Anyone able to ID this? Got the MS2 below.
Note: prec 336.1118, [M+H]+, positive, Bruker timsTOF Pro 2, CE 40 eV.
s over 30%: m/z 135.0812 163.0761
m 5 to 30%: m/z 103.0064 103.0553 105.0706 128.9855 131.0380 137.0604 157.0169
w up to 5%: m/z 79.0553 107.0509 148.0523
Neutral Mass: 335.1037
Precursor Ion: C16H19ClN3O3+
Fragments: 163.0761 C10H11O2+; 137.0604 C8H9O2+; 135.0812 C9H11O+; 128.9855 C4H2ClN2O+; 105.0706 C8H9+
Diagnostic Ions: 107.0509 = hydroxybenzyl
Formula: C16H18ClN3O3
Rdbe: 9
Groups: amide, methoxy, benzene ring, pyrazole, aryl chloride
Smiles: CCn1ncc(Cl)c1C(=O)NC1COc2cc(OC)ccc2C1
